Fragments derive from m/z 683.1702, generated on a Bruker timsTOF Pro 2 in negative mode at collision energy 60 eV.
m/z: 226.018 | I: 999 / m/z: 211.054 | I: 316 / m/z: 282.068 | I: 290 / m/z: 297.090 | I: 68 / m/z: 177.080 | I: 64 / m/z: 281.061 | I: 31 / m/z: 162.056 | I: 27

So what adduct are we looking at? [2M-H]-
Monoisotopic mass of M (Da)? 342.0886
Which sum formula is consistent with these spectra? C14H18N2O6S
Compute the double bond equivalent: 7
Substructures: carboxylic acid; amide; methoxy; sulfonamide; benzene ring
Structure, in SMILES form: C(=O)(Nc1cccc(S(=O)(=O)NC2CC2)c1)C(C)(OC)C(=O)O
Give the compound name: 2-{[3-(cyclopropylsulfamoyl)phenyl]carbamoyl}-2-methoxy-2-methylacetic acid
